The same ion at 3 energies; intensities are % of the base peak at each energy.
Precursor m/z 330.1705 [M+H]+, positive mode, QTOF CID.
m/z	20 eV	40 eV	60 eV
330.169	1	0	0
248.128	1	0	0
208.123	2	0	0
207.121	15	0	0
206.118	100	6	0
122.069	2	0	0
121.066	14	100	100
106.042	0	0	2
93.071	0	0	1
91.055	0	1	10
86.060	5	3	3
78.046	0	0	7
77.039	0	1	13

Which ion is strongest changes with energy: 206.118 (C12H16NO2+) at the low end, 121.066 (C8H9O+) at the high end.
- Formula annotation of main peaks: 206.118 C12H16NO2+; 121.066 C8H9O+; 91.055 C7H7+; 77.039 C6H5+
- Empirical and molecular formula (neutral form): C19H23NO4
- Candidate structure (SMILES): C(Cc1ccc(OC)cc1)C(=O)N1CCOCC1c1ccc(C)o1
